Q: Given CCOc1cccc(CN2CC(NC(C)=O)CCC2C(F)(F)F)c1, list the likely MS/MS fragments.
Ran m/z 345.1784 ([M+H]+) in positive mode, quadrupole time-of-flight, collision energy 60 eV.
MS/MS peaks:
# TALL
77.0388 [C6H5+] 91.0545 [C7H7+] 107.0494 [C7H7O+]
# MEDIUM
79.0546 [C6H7+] 135.0809 [C9H11O+]
# SHORT
105.0703 [C8H9+]
Collision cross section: 174.8
